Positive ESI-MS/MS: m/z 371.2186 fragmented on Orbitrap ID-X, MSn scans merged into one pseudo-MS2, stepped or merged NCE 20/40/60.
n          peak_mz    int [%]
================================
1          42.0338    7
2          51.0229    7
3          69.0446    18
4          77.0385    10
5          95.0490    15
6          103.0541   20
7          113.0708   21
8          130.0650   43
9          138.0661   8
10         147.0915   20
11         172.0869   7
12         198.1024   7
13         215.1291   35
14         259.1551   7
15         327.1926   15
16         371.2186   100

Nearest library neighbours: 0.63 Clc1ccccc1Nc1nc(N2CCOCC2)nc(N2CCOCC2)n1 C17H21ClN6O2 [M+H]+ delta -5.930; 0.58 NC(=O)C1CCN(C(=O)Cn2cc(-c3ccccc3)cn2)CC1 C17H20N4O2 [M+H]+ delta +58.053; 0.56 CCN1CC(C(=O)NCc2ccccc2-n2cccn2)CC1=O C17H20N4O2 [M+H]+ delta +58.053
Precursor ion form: [M+H]+
Neutral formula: C19H26N6O2
Calculated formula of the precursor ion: C19H27N6O2+
Formula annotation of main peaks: 327.1926 C17H23N6O+; 103.0541 C8H7+; 77.0385 C6H5+
Compound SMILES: Cc1ccc(C)c(Nc2nc(N3CCOCC3)nc(N3CCOCC3)n2)c1
Proper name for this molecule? N-(2,5-dimethylphenyl)-4,6-di(morpholin-4-yl)-1,3,5-triazin-2-amine
